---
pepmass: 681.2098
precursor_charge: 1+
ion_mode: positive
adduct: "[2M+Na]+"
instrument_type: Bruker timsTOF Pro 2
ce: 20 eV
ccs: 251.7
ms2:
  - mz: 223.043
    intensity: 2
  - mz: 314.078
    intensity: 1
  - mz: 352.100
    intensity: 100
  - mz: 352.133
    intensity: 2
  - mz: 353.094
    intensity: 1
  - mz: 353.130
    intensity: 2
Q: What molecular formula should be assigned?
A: C13H14F3N5O2
